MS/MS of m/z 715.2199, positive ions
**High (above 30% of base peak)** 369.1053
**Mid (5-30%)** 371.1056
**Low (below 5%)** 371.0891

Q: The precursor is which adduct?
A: [2M+Na]+
Q: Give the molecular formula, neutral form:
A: C18H19FN2O2S
Q: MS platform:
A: Bruker timsTOF Pro 2
Q: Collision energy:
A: 60 eV
Q: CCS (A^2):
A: 274.3
